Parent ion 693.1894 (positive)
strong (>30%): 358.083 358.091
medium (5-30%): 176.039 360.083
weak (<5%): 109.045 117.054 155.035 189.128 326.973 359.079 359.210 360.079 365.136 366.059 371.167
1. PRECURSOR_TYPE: [2M+Na]+
2. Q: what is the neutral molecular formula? C17H18FNO3S
3. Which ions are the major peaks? 109.045 C7H6F+
4. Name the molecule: N-[(3-fluorophenyl)methyl]-N-methyl-3,4-dihydro-2H-1-benzopyran-6-sulfonamide
5. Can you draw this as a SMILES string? c1(F)cccc(CN(C)S(=O)(=O)c2ccc3c(c2)CCCO3)c1
6. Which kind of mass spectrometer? Bruker timsTOF Pro 2
7. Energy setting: 60 eV
8. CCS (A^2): 263.5
